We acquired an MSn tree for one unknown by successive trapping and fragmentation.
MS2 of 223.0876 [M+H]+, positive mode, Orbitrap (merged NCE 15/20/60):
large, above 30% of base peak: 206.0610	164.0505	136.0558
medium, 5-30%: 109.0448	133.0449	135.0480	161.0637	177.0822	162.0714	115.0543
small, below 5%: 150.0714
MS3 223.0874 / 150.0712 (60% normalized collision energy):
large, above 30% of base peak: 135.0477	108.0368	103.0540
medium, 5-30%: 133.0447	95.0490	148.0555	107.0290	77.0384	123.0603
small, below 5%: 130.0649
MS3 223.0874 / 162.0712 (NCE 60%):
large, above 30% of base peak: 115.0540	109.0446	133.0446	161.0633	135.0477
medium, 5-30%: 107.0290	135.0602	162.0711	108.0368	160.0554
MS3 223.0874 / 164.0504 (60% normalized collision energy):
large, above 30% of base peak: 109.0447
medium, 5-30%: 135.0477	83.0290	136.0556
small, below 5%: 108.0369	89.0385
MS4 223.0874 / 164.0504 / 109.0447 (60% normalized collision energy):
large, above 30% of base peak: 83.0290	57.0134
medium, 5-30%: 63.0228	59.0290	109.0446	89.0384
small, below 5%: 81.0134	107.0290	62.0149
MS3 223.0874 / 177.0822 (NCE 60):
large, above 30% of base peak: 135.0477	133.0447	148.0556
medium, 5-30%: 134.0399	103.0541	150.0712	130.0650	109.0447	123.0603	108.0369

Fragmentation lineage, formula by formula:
C11H12FN2O2+, minus C2H3NO2 gives C9H9FN+
C11H12FN2O2+, minus CH3NO2 gives C10H9FN+
C11H12FN2O2+, minus C2H5NO gives C9H7FNO+, minus C2HNO gives C7H6F+
C11H12FN2O2+, minus CH2O2 gives C10H10FN2+
{"formula": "C11H11FN2O2", "smiles": "NC(Cc1c[nH]c2cc(F)ccc12)C(=O)O", "name": "6-Fluoro-DL-tryptophan"}
